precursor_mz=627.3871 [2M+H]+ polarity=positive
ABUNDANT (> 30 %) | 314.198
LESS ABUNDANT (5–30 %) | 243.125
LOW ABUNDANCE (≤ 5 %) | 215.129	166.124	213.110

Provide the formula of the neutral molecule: C17H23N5O. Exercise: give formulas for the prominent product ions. 314.198 C17H24N5O+; 243.125 C13H15N4O+. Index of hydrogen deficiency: 9. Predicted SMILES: Cn1ncc2c(N3CCC(C(=O)N4CCCC4)CC3)ccnc21. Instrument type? Bruker timsTOF Pro 2. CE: 60 eV.
